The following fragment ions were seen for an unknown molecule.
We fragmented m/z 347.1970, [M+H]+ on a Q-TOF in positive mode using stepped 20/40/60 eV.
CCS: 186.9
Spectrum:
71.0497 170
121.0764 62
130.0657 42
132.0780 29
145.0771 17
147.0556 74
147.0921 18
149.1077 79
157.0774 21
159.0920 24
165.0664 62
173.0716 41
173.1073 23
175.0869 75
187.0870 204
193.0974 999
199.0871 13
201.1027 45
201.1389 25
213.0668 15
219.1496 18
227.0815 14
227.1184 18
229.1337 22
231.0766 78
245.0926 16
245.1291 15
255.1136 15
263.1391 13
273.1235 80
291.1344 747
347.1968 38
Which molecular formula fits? C19H26N2O4. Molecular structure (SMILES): CC(C)(C)OC(=O)Nc1cccc2c1CCCN2C(=O)C1CCCO1.
